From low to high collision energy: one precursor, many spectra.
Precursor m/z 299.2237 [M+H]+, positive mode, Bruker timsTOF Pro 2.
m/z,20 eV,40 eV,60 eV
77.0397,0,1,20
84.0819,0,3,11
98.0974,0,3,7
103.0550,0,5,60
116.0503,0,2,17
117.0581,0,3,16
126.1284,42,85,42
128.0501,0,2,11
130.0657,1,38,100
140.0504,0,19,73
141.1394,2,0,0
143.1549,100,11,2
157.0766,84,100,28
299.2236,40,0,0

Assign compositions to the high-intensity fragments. 157.0766 C10H9N2+, 143.1549 C8H19N2+, 140.0504 C10H6N+, 128.0501 C9H6N+, 126.1284 C8H16N+, 84.0819 C5H10N+, 77.0397 C6H5+. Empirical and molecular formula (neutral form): C18H26N4. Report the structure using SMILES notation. CCCN1CCC(NCc2c[nH]nc2-c2ccccc2)CC1.
